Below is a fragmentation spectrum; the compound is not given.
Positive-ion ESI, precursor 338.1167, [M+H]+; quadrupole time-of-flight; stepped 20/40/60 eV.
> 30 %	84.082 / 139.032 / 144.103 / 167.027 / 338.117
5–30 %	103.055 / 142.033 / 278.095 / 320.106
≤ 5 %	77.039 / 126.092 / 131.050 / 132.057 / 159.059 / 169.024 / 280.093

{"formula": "C17H20ClNO4", "smiles": "O=C(Cc1cc(Cl)cc2c1OCC2)N1CCCCC1CC(=O)O"}
